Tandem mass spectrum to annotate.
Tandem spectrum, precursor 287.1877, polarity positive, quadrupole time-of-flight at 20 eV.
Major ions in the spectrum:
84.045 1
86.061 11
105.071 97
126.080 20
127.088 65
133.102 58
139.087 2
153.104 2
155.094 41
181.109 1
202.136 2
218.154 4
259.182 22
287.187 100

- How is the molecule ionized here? [M+H]+
- So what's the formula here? C16H22N4O
- Candidate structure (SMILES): Cc1cccc(CC(C)NC2COCC2n2ccnn2)c1
